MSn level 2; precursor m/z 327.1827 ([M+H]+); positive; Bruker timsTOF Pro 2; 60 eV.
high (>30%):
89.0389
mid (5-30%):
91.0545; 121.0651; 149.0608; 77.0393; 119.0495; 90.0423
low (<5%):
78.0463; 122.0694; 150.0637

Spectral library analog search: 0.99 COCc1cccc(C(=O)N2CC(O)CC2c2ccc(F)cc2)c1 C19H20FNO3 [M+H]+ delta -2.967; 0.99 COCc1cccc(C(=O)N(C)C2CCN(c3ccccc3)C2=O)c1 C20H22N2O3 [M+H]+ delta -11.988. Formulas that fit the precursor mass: C18H22N4O2 (+3.5 ppm), C13H22F4N4O (+7.5 ppm), C13H20F2N8 (-7.6 ppm); 31 CHNOPSFCl formulas within 10 ppm. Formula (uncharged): C18H22N4O2. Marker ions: 91.0545 = benzyl/tropylium, 77.0393 = phenyl. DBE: 10. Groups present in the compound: amide, methoxy, benzene ring, pyrimidine. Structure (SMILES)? COCc1cccc(C(=O)N2CCCN(c3ncccn3)CC2)c1. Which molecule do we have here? 1-[3-(methoxymethyl)benzoyl]-4-(pyrimidin-2-yl)-1,4-diazepane.
